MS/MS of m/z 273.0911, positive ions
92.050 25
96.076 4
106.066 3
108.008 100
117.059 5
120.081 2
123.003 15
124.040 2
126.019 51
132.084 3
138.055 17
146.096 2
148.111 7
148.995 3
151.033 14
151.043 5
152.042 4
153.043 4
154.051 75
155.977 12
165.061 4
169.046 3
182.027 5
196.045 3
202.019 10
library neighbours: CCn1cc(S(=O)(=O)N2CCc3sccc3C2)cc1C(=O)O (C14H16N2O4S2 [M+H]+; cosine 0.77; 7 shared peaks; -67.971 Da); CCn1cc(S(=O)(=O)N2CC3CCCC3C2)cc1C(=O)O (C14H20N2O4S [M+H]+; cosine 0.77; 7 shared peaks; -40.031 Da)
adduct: [M+H]+
formula: C11H16N2O4S
fragments: 151.033 C7H7N2S+, 138.055 C7H8NO2+, 123.003 C5H3N2S+, 108.008 C5H2NO2+, 92.050 C6H6N+
smiles: CCn1cc(S(=O)(=O)NCC2CC2)cc1C(=O)O
instrument: Bruker timsTOF Pro 2
collision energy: 40 eV
